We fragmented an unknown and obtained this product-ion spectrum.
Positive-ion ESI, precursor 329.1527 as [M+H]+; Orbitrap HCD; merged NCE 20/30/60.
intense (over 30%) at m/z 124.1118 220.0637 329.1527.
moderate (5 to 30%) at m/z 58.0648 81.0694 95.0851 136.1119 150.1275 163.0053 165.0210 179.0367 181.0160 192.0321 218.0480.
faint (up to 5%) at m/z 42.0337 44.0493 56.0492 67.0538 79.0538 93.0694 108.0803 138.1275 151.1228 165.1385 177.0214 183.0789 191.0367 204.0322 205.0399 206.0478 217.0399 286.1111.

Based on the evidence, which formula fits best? C18H21ClN4
Resolved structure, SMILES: Clc1ccc2nc(N3CC(N4CC5CCCC5C4)C3)cnc2c1
